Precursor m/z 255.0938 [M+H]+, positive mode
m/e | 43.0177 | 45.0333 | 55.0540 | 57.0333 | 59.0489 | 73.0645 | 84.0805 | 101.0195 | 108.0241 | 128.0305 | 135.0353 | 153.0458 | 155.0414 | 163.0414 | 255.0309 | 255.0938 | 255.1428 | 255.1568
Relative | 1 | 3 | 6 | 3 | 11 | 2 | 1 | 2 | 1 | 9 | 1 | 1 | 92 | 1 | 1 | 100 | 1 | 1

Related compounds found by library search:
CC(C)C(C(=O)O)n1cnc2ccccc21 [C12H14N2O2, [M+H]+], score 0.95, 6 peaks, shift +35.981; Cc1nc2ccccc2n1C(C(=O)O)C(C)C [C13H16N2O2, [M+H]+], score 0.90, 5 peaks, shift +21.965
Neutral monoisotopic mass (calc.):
254.0867
Top-ranked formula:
C12H12F2N2O2
Peak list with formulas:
155.0414 C7H5F2N2+; 59.0489 C3H7O+; 55.0540 C4H7+
Which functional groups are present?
carboxylic acid; benzene ring; imidazole; aryl fluoride
Proper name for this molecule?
2-(5,6-difluoro-1H-1,3-benzodiazol-1-yl)-3-methylbutanoic acid
Structure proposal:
CC(C)C(C(=O)O)n1cnc2cc(F)c(F)cc21
Which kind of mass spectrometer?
Orbitrap ID-X
Energy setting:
NCE 20/45/60 merged
